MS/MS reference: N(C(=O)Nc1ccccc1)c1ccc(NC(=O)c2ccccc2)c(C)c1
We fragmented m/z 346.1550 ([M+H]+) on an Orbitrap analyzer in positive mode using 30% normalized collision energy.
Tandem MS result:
94.0649 88 (C6H8N+);
105.0333 21 (C7H5O+);
106.0650 6 (C7H8N+);
121.0759 4 (C7H9N2+);
225.1022 7 (C14H13N2O+);
227.1179 36 (C14H15N2O+);
253.0971 100 (C15H13N2O2+);
346.1546 32 (C21H20N3O2+)
